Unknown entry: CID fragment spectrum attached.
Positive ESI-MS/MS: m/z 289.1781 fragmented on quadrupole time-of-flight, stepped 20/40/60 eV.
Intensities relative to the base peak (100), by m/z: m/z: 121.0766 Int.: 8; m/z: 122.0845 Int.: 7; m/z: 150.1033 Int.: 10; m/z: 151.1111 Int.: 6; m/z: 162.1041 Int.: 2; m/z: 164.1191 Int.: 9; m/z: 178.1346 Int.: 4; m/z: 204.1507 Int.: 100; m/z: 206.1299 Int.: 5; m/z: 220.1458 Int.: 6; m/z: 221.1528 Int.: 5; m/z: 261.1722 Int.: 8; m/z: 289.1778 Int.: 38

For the [M+H]+ case the neutral comes to 289.1781 - 1.0073 = 288.1708 Da.
15 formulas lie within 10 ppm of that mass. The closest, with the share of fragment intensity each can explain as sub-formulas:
C11H21FN6O2 -0.6 ppm, 91%
C12H25N4O2P -2.4 ppm, 28%
C14H20N6O +3.3 ppm, 99%
C9H20F4N6 +7.9 ppm, 69%
C11H24N6OS -8.4 ppm, 25%
C14H20N6O explains the most fragment signal, so it is taken as the formula (+3.3 ppm, 8 rings plus double bonds).
MS2 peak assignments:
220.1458 C12H18N3O+, loss of C2H3N3
206.1299 C11H16N3O+, loss of C3H5N3
204.1507 C12H18N3+, loss of C2H3N3O
164.1191 C9H14N3+, loss of C5H7N3O
150.1033 C8H12N3+, loss of C6H9N3O
122.0845 C7H10N2+, loss of C7H11N4O
121.0766 C7H9N2+, loss of C7H12N4O
Suggested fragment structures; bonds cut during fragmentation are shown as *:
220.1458 *CC1(O)CCN(c2cc(C)nc(CC)n2)C1
206.1299 *C1(O)CCN(c2cc(C)nc(CC)n2)C1
204.1507 *CC1(*)CCN(c2cc(C)nc(CC)n2)C1
122.0845 *c1cc(C)nc(CC)n1
Our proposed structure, CCc1nc(C)cc(N2CCC(O)(Cn3ccnn3)C2)n1, matches the formula C14H20N6O.
